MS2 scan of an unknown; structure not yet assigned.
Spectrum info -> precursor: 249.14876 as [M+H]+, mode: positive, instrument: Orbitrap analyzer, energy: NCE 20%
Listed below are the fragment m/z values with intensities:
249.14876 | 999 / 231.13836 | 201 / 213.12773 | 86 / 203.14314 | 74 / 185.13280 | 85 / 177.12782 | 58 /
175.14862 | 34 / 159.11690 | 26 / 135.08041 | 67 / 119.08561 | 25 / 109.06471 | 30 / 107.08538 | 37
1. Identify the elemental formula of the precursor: C15H21O3+
2. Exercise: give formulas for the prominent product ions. 231.13836 C15H19O2+, 213.12773 C15H17O+, 203.14314 C14H19O+, 185.13280 C14H17+, 135.08041 C9H11O+
3. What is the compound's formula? C15H20O3
4. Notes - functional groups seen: carboxylic acid, ketone
5. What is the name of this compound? Rupestonic acid
6. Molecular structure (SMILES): C=C(C(=O)O)C1CCC(C)C2CC(=O)C(C)=C2C1
7. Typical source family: Asteraceae
